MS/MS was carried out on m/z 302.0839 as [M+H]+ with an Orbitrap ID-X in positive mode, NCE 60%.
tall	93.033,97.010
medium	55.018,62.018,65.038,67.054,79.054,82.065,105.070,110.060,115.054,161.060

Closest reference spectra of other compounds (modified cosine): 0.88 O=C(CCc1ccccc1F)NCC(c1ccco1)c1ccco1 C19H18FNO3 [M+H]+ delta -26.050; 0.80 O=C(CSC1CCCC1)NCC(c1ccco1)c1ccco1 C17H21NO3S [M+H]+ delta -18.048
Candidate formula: C16H15NO3S
Major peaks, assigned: 161.060 C10H9O2+; 110.060 C6H8NO+; 105.070 C8H9+; 97.010 C5H5S+; 93.033 C6H5O+; 82.065 C5H8N+; 67.054 C5H7+; 65.038 C5H5+
What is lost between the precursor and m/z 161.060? C6H7NOS
Report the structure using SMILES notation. O=C(Cc1ccsc1)NCC(c1ccco1)c1ccco1
